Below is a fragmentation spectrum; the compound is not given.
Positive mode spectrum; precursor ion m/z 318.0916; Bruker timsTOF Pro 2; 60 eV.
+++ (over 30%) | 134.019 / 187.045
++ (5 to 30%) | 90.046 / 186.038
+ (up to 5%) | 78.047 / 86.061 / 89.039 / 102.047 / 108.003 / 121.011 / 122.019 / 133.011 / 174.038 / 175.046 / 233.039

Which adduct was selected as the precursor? [M+H]+. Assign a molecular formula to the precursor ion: C15H16N3O3S+. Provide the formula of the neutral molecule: C15H15N3O3S. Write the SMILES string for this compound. O=C1CCCN1CCc1nc(-c2ccc([N+](=O)[O-])cc2)cs1.
